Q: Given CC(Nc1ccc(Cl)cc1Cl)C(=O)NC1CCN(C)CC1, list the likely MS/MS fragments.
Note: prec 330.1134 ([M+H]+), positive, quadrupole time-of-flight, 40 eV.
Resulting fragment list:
Abundant:
98.097	188.003
Less abundant:
70.066	153.034
Low abundance:
152.026
